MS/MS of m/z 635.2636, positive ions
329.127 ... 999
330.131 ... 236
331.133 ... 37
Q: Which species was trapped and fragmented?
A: [2M+Na]+
Q: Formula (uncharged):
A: C19H18N2O2
Q: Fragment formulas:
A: 329.127 C19H18N2NaO2+
Q: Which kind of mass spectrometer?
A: Bruker timsTOF Pro 2
Q: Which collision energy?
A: 40 eV
Q: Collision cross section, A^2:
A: 248.3
